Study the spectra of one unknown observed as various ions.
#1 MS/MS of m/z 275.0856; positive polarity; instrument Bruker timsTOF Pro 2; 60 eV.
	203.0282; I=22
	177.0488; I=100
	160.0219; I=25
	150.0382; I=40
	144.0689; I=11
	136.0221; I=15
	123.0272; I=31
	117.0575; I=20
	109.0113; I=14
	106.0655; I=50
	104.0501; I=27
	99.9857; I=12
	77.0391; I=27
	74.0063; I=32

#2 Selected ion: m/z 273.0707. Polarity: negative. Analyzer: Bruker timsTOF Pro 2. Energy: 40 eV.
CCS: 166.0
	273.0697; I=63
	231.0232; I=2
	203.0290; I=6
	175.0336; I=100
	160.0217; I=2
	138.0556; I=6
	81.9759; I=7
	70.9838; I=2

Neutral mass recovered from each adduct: 274.0783 from 275.0856 as [M+H]+; 274.0780 from 273.0707 as [M-H]-.
FORMULA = C14H14N2O2S
FRAGMENTS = from the [M+H]+ precursor, 203.0282 C10H7N2OS+, 177.0488 C9H9N2S+, 160.0219 C9H6NS+, 77.0391 C6H5+
SMILES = O=C(Nc1cc(-c2ccccc2)ns1)C1CCCO1
